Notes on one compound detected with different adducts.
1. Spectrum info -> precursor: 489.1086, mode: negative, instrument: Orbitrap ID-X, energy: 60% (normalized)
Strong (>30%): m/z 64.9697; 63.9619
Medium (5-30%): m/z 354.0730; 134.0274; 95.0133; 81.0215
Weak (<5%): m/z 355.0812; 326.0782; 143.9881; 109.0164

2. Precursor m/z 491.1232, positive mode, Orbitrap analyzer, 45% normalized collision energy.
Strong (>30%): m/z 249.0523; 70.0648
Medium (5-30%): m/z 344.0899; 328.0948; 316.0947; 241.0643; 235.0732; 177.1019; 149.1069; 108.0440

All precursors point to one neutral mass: 490.1159 from 489.1086 as [M-H]-; 490.1159 from 491.1232 as [M+H]+.
FORMULA: C24H21F3N2O4S
FRAGMENTS: from the [M-H]- precursor, 134.0274 C4H8NO2S-; 64.9697 HO2S-; 63.9619 O2S-
SMILES: O=C(Cn1cc(S(=O)(=O)N2CCCC2)ccc1=O)c1ccc(-c2cccc(C(F)(F)F)c2)cc1
NAME: TBOPP
